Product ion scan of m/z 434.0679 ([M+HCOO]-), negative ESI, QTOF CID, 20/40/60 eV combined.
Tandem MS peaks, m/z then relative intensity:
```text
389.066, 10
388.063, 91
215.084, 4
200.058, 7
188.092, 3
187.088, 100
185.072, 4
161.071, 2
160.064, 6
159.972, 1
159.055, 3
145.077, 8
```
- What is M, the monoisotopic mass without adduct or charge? 389.0698
- Which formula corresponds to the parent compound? C19H17Cl2N3O2
- Which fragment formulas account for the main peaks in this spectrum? 388.063 C19H16Cl2N3O2-; 215.084 C12H11N2O2-; 187.088 C11H11N2O-; 185.072 C11H9N2O-; 145.077 C9H9N2-
- Best-matching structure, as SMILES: O=C1CCc2ccc(NC3CCN(c4ccc(Cl)c(Cl)c4)C3=O)cc2N1
